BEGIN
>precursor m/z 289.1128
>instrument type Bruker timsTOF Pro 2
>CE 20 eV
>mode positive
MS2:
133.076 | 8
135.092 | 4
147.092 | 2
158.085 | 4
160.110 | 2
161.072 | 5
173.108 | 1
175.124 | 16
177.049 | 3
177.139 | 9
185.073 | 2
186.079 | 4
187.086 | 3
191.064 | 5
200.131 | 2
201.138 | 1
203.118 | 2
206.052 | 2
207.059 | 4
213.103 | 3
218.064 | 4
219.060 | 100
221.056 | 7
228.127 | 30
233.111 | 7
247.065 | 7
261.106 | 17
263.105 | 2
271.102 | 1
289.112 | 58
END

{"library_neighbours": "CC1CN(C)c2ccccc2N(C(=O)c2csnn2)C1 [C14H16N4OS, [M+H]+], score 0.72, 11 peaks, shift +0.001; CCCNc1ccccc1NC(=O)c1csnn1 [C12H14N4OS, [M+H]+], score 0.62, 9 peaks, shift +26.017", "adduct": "[M+H]+", "formula": "C14H16N4OS", "rdbe": "9", "smiles": "CC1CCN(C)c2ccccc2N1C(=O)c1csnn1"}
